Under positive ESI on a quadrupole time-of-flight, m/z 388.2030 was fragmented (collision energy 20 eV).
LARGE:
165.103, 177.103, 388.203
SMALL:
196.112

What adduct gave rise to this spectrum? [M+H]+. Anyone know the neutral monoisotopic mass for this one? 387.1947. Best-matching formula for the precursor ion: C24H26N3O2+. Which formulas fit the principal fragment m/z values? 177.103 C10H13N2O+; 165.103 C9H13N2O+. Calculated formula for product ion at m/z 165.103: C9H13N2O+. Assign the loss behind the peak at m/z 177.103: C14H13NO. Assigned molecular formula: C24H25N3O2. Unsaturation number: 14. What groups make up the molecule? amide; benzene ring; pyridine; morpholine. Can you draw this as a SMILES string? O=C(Cc1ccc(-c2ccccc2)cc1)NCc1cccnc1N1CCOCC1.
